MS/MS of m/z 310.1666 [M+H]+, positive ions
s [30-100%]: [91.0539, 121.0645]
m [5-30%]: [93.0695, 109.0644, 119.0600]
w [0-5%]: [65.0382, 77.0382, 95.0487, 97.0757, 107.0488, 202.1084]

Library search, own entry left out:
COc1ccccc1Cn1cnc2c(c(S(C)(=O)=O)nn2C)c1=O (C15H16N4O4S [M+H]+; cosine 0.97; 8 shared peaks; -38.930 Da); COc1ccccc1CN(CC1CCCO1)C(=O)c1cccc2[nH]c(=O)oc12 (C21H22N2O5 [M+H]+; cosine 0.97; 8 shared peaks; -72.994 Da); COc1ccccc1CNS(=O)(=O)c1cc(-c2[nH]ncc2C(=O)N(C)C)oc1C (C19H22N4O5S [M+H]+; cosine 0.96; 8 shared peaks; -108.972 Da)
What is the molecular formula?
C17H19N5O
Assign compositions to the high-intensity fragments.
121.0645 C8H9O+, 109.0644 C7H9O+, 91.0539 C7H7+
Identify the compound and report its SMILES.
COc1ccccc1CNc1cc(-n2nc(C)cc2C)ncn1
MS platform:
Orbitrap ID-X
Energy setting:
NCE 60%
